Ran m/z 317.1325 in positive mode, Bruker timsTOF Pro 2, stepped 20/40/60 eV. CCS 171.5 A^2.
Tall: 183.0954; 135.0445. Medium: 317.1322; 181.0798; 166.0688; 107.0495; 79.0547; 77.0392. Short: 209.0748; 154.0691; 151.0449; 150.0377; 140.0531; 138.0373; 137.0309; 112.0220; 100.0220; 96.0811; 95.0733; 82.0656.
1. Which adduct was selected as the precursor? [M+H]+
2. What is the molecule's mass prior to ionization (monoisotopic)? 316.1245
3. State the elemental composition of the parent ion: C17H21N2O2S+
4. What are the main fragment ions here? 183.0954 C9H15N2S+, 166.0688 C9H12NS+, 135.0445 C8H7O2+
5. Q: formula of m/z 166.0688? C9H12NS+
6. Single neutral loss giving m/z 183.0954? C8H6O2
7. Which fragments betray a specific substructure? 77.0392 = phenyl
8. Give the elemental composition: C17H20N2O2S
9. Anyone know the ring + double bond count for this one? 9
10. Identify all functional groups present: amide; phenol; benzene ring; piperidine; thiazole
11. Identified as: 5-methyl-2-[4-(5-methyl-1,3-thiazol-2-yl)piperidine-1-carbonyl]phenol
12. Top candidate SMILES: Cc1ccc(C(=O)N2CCC(c3ncc(C)s3)CC2)c(O)c1
